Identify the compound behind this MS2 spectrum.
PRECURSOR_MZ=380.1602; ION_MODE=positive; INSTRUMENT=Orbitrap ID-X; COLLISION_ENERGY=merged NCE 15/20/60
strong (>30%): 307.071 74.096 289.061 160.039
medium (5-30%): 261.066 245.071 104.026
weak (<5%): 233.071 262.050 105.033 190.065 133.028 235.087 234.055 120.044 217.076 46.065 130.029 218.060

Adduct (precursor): [M+H]+. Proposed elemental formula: C21H21N3O4. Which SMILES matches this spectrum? O=C1c2ccccc2C(=O)N1CC(=O)Nc1ccccc1C(=O)N(CC)CC. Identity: 2-{[(1,3-dioxo-1,3-dihydro-2H-isoindol-2-yl)acetyl]amino}-N,N-diethylbenzamide.
